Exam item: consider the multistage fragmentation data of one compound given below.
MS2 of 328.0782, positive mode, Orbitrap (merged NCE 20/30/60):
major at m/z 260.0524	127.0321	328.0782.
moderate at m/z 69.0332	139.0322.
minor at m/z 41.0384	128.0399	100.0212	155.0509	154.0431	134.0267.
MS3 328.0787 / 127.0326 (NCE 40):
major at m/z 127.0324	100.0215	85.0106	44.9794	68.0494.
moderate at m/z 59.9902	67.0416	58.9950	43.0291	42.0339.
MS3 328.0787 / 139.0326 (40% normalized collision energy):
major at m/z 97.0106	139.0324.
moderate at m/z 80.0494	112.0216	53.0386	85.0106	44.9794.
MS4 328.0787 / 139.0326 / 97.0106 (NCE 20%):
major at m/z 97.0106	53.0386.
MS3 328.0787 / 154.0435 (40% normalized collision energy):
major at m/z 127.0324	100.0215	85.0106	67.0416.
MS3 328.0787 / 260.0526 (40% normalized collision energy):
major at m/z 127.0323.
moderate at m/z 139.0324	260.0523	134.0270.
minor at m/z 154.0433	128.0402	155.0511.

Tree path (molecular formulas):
C13H18N3O3S2+, minus C8H11NO3S gives C5H7N2S+
C13H18N3O3S2+, minus C7H11NO3S gives C6H7N2S+, minus CH2N2 gives C5H5S+
C13H18N3O3S2+, minus C7H10O3S gives C6H8N3S+
C13H18N3O3S2+, minus C4H4O gives C9H14N3O2S2+
1. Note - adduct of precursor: [M+H]+
2. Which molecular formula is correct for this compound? C13H17N3O3S2
3. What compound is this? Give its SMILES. O=C(Nc1nc2c(s1)CN(S(=O)(=O)C1CC1)CC2)C1CC1
